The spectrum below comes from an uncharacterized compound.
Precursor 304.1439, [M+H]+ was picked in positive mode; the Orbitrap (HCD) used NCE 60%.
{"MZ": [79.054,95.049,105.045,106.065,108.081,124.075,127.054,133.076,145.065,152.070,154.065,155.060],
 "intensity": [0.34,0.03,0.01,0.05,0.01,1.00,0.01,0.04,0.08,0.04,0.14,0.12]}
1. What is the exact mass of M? 303.1372
2. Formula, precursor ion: C19H18N3O+
3. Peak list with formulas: 154.065 C11H8N+, 133.076 C8H9N2+, 106.065 C7H8N+
4. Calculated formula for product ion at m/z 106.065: C7H8N+
5. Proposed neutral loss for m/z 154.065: C8H10N2O
6. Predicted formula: C19H17N3O
7. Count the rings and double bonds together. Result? 13
8. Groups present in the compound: amide, benzene ring, pyridine
9. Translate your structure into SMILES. CCc1ccc(C(=O)NN=Cc2cccc3ccccc23)nc1
